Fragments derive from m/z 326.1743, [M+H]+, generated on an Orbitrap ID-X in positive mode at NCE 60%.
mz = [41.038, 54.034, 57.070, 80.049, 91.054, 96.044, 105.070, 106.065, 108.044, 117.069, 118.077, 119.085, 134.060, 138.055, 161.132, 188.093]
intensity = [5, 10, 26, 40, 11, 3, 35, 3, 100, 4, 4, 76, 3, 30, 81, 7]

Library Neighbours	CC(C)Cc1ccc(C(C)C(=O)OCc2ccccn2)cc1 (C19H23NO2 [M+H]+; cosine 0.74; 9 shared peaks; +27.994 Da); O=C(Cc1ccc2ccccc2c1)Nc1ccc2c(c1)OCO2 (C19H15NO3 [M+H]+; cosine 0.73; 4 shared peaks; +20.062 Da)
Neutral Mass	325.1678
Candidate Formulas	C15H24ClN5O (+0.3 ppm), C10H21F2N7O3 (-1.1 ppm), C15H32ClNS2 (+1.7 ppm), C20H23NO3 (-2.4 ppm), C13H29ClN3O2P (-4.8 ppm); 16 CHNOPSFCl formulas within 5 ppm
Formula	C20H23NO3
Fragments	161.132 C12H17+, 138.055 C7H8NO2+, 119.085 C9H11+, 108.044 C6H6NO+, 105.070 C8H9+, 91.054 C7H7+, 80.049 C5H6N+, 57.070 C4H9+
Diagnostic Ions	91.054 = benzyl/tropylium, 57.070 = butyl cation
Smiles	CC(C)Cc1ccc(C(C)C(=O)Nc2ccc3c(c2)OCO3)cc1
Name	N-(1,3-benzodioxol-5-yl)-2-(4-isobutylphenyl)propanamide
